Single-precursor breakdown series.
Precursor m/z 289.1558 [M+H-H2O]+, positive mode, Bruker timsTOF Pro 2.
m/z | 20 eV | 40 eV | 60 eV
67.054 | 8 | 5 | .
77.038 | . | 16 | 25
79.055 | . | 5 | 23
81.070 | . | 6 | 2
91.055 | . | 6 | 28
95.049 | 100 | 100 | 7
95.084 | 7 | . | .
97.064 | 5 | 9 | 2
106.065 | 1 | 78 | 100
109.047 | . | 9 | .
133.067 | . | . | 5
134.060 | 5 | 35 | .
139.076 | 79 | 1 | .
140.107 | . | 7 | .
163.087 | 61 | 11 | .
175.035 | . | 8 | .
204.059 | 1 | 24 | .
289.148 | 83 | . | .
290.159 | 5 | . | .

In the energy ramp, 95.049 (C6H7O+) starts as the base peak and 106.065 (C7H8N+) ends as it.
Which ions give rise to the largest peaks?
163.087 C9H11N2O+; 139.076 C8H11O2+; 134.060 C8H8NO+; 106.065 C7H8N+; 95.049 C6H7O+; 91.055 C7H7+; 79.055 C6H7+; 77.038 C6H5+
Elemental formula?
C16H22N2O4
Resolved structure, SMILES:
CCc1ccnc(C(=O)NCC(C(=O)O)C2CCOCC2)c1
Compound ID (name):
3-[(4-ethylpyridin-2-yl)formamido]-2-(oxan-4-yl)propanoic acid
